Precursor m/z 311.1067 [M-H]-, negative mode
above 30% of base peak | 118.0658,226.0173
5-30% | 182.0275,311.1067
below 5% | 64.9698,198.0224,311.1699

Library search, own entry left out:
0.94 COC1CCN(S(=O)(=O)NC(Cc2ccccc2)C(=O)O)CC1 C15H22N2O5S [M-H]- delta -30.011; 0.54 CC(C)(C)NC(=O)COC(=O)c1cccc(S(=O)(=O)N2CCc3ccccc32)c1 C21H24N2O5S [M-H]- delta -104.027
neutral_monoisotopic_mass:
312.1144
Candidate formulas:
C14H20N2O4S (-1.3 ppm), C9H21ClN6O2S (+1.5 ppm), C14H26ClFS2 (-2.8 ppm), C14H23ClF2OS (+4.3 ppm), C11H21FN2O5S (-4.9 ppm); 25 CHNOPSFCl formulas within 5 ppm
Determine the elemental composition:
C14H20N2O4S
Please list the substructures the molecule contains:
carboxylic acid; sulfonamide; benzene ring; pyrrolidine
Which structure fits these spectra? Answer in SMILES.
CC1CCCN1S(=O)(=O)NC(Cc1ccccc1)C(=O)O
Instrument:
Orbitrap ID-X
Collision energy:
15% (normalized)
